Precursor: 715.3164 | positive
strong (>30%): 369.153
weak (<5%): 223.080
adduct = [2M+Na]+
neutral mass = 346.1641
formula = C17H22N4O4
fragments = 369.153 C17H22N4NaO4+
smiles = COc1ccc(C2CCCN2C(=O)Cn2cnn(C)c2=O)cc1OC
instrument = Bruker timsTOF Pro 2
collision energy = 40 eV
ccs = 265.4
